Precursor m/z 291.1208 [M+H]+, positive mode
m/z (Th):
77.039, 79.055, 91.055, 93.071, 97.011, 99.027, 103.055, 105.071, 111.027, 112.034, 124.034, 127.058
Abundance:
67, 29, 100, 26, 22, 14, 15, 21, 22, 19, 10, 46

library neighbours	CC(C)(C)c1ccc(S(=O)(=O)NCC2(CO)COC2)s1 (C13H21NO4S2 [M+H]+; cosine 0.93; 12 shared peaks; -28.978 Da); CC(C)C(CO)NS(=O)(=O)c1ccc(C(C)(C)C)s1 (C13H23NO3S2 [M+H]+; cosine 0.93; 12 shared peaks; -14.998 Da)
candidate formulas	C6H20Cl2N8O (-0.7 ppm), C20H18S (+2.1 ppm), C12H22N2O2S2 (+4.3 ppm), C7H20F2N6S2 (-8.2 ppm); 35 CHNOPSFCl formulas within 10 ppm
formula	C12H22N2O2S2
precursor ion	C12H23N2O2S2+
rdbe	3
smiles	CC(C)(N)CNS(=O)(=O)c1ccc(C(C)(C)C)s1
instrument	Bruker timsTOF Pro 2
collision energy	60 eV
